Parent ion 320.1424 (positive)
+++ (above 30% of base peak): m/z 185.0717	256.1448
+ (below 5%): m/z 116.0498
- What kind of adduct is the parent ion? [M+H]+
- Candidate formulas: C16H21N3O2S (-1.0 ppm), C13H23Cl2N5 (+6.5 ppm), C14H20F3N3S (+6.6 ppm); 42 CHNOPSFCl formulas within 10 ppm
- Top-ranked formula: C16H21N3O2S
- Fragmentation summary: 256.1448 C15H18N3O+, 185.0717 C11H9N2O+
- What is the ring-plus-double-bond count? 8
- Top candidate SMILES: Cc1nn(-c2ccccc2)cc1C(=O)N(C)C(C)CS(C)=O
- Instrument: Bruker timsTOF Pro 2
- Energy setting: 40 eV
- CCS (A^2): 177.3
